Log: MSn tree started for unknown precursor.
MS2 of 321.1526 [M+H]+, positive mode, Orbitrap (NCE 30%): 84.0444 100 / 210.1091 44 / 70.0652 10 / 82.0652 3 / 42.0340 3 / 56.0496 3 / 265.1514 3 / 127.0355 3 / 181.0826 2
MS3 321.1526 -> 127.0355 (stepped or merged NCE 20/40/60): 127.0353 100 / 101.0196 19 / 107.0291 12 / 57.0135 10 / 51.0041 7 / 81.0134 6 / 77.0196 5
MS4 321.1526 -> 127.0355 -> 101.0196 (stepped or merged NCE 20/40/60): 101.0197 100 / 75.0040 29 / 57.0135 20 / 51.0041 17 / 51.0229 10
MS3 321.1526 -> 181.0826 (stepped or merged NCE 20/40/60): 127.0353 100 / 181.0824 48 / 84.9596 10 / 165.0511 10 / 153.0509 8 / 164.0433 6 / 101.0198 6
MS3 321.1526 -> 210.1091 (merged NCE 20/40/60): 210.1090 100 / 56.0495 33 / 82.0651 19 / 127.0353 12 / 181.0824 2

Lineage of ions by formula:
C16H19F2N4O+ -(C9H14N4O)-> C7H5F2+ -(C2H2)-> C5H3F2+
C16H19F2N4O+ -(C5H8N4O)-> C11H11F2+
C16H19F2N4O+ -(C4H5N3O)-> C12H14F2N+
Composition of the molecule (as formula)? C16H18F2N4O. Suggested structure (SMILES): Cn1cc(C(=O)N2CCC(Cc3ccc(F)c(F)c3)CC2)nn1.
